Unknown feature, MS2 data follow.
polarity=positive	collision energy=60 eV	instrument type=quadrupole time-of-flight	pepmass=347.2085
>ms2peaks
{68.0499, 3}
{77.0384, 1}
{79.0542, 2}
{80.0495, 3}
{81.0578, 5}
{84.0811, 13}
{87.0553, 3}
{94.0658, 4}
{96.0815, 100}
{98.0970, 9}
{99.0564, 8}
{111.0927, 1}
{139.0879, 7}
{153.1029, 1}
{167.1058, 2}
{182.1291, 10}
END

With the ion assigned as [M+H]+, the free molecule has mass 347.2085 - 1.0073 = 346.2012.
Accurate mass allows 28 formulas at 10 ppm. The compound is C18H26N4O3 (+2.1 ppm, 8 rings plus double bonds).
Top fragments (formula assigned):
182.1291 C9H16N3O+, loss of C9H11NO2
99.0564 C4H7N2O+, loss of C14H20N2O2
98.0970 C6H12N+, loss of C12H15N3O3
96.0815 C6H10N+, loss of C12H17N3O3
84.0811 C5H10N+, loss of C13H17N3O3; tetrahydropyridinium (piperidine type)
Substructure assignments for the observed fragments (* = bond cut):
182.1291 *CN1CCCC(N2CCNC2=O)C1
99.0564 *C(*)N1CCNC1=O
98.0970 *CN1CCCC(*)C1
96.0815 *CN1CCCC(*)C1
Hence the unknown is COc1ccccc1NC(=O)CCN1CCCC(N2CCNC2=O)C1, corresponding to C18H26N4O3.
